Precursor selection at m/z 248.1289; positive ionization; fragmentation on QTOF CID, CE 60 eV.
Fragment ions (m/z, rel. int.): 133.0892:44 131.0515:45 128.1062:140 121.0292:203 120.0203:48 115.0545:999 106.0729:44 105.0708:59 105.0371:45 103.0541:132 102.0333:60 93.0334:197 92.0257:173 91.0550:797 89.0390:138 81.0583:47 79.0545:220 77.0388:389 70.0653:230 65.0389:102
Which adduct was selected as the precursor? [M+H]+
Formula: C14H17NO3
Structure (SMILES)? C1(OC)CN(C(=O)c2ccccc2OC2CC2)C1
